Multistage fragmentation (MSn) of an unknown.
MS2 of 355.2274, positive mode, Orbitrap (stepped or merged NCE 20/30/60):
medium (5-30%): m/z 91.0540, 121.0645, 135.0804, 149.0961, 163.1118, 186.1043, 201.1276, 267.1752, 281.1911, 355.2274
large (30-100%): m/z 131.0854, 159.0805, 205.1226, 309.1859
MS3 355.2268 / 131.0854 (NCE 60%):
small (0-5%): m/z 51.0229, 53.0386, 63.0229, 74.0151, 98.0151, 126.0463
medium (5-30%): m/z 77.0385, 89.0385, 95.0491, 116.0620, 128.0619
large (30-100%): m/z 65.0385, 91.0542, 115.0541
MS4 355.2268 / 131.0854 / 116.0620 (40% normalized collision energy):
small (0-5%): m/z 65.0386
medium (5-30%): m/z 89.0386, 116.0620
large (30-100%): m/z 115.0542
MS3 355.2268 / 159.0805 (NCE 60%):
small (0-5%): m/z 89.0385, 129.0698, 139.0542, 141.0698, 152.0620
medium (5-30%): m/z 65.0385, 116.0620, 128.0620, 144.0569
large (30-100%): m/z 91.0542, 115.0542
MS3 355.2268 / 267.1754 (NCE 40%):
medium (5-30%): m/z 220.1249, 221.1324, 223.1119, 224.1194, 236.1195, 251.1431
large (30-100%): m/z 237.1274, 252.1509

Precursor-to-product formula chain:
C23H31O3+, minus C13H20O3 gives C10H11+, minus CH3 gives C9H8+
C23H31O3+, minus C12H20O2 gives C11H11O+
C23H31O3+, minus C4H8O2 gives C19H23O+
{"adduct": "[M+H]+", "formula": "C23H30O3", "class": "Retinoids", "smiles": "CCOC(=O)C=C(C)C=CC=C(C)C=Cc1c(C)cc(OC)c(C)c1C", "name": "etretinate"}
